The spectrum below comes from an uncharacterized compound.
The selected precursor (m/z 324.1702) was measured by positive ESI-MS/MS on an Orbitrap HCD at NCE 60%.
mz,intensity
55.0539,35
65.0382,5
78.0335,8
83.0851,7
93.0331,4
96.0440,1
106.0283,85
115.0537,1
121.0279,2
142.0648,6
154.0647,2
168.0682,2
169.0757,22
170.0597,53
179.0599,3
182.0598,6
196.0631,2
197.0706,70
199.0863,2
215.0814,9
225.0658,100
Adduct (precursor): [M+H]+. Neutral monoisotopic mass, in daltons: 323.1634. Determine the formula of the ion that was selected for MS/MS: C19H22N3O2+. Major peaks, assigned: 225.0658 C13H9N2O2+; 197.0706 C12H9N2O+; 106.0283 C6H4NO+. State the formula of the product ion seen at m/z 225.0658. C13H9N2O2+. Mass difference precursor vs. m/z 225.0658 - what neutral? C6H13N. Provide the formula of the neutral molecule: C19H21N3O2. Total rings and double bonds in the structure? 11. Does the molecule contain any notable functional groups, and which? amide; benzene ring; pyridine. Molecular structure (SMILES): O=C(Nc1cccc(C(=O)NC2CCCCC2)c1)c1cccnc1.
